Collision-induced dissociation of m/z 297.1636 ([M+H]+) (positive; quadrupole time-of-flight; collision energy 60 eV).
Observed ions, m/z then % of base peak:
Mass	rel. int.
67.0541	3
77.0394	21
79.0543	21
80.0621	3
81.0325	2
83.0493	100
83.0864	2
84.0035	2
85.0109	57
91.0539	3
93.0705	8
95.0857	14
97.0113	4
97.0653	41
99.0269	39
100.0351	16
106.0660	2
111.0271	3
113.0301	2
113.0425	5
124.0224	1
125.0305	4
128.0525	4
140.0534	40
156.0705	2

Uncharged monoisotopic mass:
296.1558
Ion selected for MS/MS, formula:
C15H25N2O2S+
Dominant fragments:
140.0534 C7H10NS+, 125.0305 C6H7NS+, 97.0653 C6H9O+, 95.0857 C7H11+, 93.0705 C7H9+, 83.0493 C5H7O+, 79.0543 C6H7+, 77.0394 C6H5+
What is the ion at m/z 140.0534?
C7H10NS+
Neutral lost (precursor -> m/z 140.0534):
C8H15NO2
Which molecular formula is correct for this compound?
C15H24N2O2S
Compute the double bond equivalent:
5
Substructures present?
amide; thiazole
Best-matching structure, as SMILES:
C1COCCC1C(C)C(=O)NCc1nc(C(C)C)cs1
